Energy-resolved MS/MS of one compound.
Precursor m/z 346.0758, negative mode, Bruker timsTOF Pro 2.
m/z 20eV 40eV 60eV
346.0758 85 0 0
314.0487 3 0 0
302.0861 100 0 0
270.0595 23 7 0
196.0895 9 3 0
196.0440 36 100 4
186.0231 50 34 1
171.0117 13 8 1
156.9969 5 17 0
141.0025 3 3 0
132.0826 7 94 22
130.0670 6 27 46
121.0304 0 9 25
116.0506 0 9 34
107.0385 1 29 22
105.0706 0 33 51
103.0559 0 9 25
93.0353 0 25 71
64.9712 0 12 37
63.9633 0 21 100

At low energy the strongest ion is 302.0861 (C16H16NO3S-), but at high energy 63.9633 (O2S-) outgrows it.
1. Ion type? [M-H]-
2. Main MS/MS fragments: 302.0861 C16H16NO3S-, 270.0595 C15H12NO2S-, 196.0440 C9H10NO2S-, 186.0231 C7H8NO3S-, 171.0117 C7H7O3S-, 156.9969 C6H5O3S-, 132.0826 C9H10N-, 130.0670 C9H8N-
3. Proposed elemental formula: C17H17NO5S
4. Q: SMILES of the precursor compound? C1c2ccccc2C1CNS(=O)(=O)c1cc(C(=O)O)ccc1OC
5. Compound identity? 3-[({bicyclo[4.2.0]octa-1,3,5-trien-7-yl}methyl)sulfamoyl]-4-methoxybenzoic acid
